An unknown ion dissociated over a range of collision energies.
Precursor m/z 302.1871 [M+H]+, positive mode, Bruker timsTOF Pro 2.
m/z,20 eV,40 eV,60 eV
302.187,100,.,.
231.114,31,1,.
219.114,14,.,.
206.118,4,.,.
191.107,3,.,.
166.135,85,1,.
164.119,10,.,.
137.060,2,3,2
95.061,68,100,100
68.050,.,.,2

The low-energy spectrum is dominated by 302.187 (C17H24N3O2+), the high-energy spectrum by 95.061 (C5H7N2+).
1. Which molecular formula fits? C17H23N3O2
2. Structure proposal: COc1ccc2c(c1)OC(C)(C)CN(Cc1cn(C)cn1)C2
